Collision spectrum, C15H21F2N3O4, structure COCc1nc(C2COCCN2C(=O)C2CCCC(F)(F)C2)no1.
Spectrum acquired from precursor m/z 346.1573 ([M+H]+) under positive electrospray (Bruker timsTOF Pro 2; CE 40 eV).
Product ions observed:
```
77.039  3
79.055  10 = C6H7+
86.061  100 = C4H8NO+
99.061  71 = C6H8F+
119.067  16 = C6H9F2+
212.108  3 = C11H15FNO2+
```
Collision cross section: 176.2
